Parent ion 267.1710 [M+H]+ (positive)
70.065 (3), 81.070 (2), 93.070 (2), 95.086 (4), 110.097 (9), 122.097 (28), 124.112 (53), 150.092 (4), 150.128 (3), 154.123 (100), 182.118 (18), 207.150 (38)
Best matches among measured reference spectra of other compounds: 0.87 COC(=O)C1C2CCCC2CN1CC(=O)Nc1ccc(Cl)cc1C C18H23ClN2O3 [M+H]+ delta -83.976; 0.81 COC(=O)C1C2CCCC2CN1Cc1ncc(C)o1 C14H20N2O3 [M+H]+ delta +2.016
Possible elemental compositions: C14H22N2O3 (+2.6 ppm), C12H27O4P (-3.7 ppm), C13H27ClO3 (-4.3 ppm), C7H19FN8O2 (+8.4 ppm); 12 CHNOPSFCl formulas within 10 ppm
Formula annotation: C14H22N2O3
Top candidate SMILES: COC(=O)C1C2CCCC2CN1CC(=O)NC1CC1
MS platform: Bruker timsTOF Pro 2
Collision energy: 40 eV
CCS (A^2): 162.7
